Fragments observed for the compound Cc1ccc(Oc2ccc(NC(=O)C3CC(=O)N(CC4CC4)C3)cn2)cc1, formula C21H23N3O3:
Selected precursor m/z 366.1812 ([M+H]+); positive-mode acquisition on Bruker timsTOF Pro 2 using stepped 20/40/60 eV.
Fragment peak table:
84.0812|77 (C5H10N+); 91.0545|55 (C7H7+); 147.0557|54 (C8H7N2O+); 201.1029|165 (C12H13N2O+); 202.0958|61; 213.1019|32 (C13H13N2O+); 227.0821|74 (C13H11N2O2+); 255.1135|690 (C15H15N2O2+); 266.1298|90 (C16H16N3O+); 267.1177|72
283.1081|382 (C16H15N2O3+); 295.1080|213 (C17H15N2O3+); 312.1344|144 (C17H18N3O3+); 324.1345|43 (C18H18N3O3+); 366.1820|999 (C21H24N3O3+)
